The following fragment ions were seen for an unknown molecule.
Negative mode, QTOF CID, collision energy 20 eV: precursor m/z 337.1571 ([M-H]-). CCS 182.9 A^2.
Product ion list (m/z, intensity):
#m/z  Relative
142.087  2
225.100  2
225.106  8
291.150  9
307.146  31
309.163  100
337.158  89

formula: C17H23FN2O4
smiles: C(C(=O)NCc1ccc(F)c(COC)c1)N1CCCCC(O)C1=O
